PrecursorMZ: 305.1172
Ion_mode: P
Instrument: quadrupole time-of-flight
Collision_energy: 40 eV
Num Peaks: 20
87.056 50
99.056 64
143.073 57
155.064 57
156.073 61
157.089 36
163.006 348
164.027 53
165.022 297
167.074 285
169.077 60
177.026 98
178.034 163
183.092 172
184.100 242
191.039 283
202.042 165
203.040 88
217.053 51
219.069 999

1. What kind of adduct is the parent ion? [M+H]+
2. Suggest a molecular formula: C15H17ClN4O
3. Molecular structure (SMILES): N#Cc1cc(Cl)ccc1N1CCCC(N2CCNC2=O)C1
